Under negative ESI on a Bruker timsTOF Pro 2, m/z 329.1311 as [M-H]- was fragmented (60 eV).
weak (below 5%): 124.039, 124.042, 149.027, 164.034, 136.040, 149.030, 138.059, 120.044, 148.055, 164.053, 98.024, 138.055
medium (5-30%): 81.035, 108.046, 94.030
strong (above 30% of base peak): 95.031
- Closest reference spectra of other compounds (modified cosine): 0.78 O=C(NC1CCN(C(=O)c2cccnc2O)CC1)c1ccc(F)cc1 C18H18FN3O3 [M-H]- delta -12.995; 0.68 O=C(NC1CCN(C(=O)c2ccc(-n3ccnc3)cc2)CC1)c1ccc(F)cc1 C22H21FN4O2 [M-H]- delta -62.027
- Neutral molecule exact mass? 330.1380
- Candidate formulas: C18H19FN2O3 (+1.2 ppm), C26H18 (-7.5 ppm), C14H25ClF2O4 (-7.8 ppm); 59 CHNOPSFCl formulas within 10 ppm
- MolecularFormula: C18H19FN2O3
- Which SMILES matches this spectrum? Fc1ccc(C2(NC(=O)CNC(=O)c3ccoc3C)CCC2)cc1
